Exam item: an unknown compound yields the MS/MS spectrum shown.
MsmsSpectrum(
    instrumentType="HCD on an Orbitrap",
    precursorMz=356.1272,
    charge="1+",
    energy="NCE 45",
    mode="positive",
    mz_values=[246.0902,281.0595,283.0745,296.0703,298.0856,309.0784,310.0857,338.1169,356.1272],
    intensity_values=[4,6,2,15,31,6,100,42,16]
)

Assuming [M+H]+, what neutral mass results? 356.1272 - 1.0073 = 355.1199 Da.
formula_candidates=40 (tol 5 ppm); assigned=C18H18ClN5O; error=-0.2 ppm; rdbe=12
What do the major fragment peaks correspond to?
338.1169 C18H17ClN5+, loss of water (H2O)
310.0857 C16H13ClN5+, loss of C2H6O
298.0856 C15H13ClN5+, loss of C3H6O
296.0703 C15H11ClN5+, loss of C3H8O
281.0595 C15H10ClN4+, loss of C3H9NO
Fragment-to-structure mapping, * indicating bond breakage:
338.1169 *CCCNc1cc(-c2ccnc(Nc3cccc(Cl)c3)n2)ccn1
310.0857 *CNc1cc(-c2ccnc(Nc3cccc(Cl)c3)n2)ccn1
298.0856 *Nc1cc(-c2ccnc(Nc3cccc(Cl)c3)n2)ccn1
296.0703 *Nc1cc(-c2ccnc(Nc3cccc(Cl)c3)n2)ccn1
ID: OCCCNc1cc(-c2ccnc(Nc3cccc(Cl)c3)n2)ccn1  FORMULA: C18H18ClN5O
Which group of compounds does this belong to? Benzenoids > Benzene and substituted derivatives > Aniline and substituted anilines
